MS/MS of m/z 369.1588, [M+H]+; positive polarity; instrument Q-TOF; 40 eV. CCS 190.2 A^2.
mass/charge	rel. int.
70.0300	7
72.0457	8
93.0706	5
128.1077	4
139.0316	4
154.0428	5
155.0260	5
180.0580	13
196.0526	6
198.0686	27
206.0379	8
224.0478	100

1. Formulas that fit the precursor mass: C11H24F4N4O3S (+2.7 ppm), C18H25ClN2O4 (+3.4 ppm), C11H19F3N8O3 (-4.6 ppm), C16H25ClN6S (-9.4 ppm); 81 CHNOPSFCl formulas within 10 ppm
2. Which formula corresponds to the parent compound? C18H25ClN2O4
3. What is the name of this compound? 2-({[2-(3-chlorophenyl)morpholine-4-carbonyl]amino}methyl)-4-methylpentanoic acid
4. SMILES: CC(C)CC(CNC(=O)N1CCOC(c2cccc(Cl)c2)C1)C(=O)O
